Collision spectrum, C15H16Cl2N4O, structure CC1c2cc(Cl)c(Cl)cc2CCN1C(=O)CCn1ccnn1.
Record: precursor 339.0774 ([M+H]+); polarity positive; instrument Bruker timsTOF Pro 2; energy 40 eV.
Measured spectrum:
| m/z | rel. int. |
|---|---|
| 199.0079 | 100 |
| 164.0390 | 91 |
| 270.0450 | 42 |
| 163.0313 | 25 |
| 129.0702 | 24 |
| 200.0064 | 23 |
| 226.0188 | 16 |
| 197.9878 | 8 |
CCS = 183.7
